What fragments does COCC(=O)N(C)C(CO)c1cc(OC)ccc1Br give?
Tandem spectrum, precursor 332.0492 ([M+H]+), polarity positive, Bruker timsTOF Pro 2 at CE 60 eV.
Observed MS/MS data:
DOMINANT (> 30 %):
121.066 [C8H9O+],122.073 [C8H10O+],91.055 [C7H7+],107.050 [C7H7O+]
INTERMEDIATE (5–30 %):
77.039 [C6H5+],92.062,79.055 [C6H7+]
MINOR (≤ 5 %):
78.047 [C6H6+],104.072 [C4H10NO2+],117.034,131.049 [C9H7O+],65.039
Collision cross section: 162.2
